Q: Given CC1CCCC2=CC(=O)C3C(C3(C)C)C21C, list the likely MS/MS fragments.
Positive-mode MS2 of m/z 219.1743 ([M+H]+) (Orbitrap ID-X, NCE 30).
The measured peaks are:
43.0543:3[C3H7+] 55.0543:3[C4H7+] 97.1012:3[C7H13+] 107.0492:14[C7H7O+] 109.1012:6[C8H13+] 121.0648:100[C8H9O+] 131.0857:4[C10H11+] 135.0806:2[C9H11O+] 144.0935:2[C11H12+] 149.0963:7[C10H13O+] 159.1170:14[C12H15+] 163.1119:17[C11H15O+] 175.1121:6[C12H15O+] 177.1277:44[C12H17O+] 219.1749:7[C15H23O+]
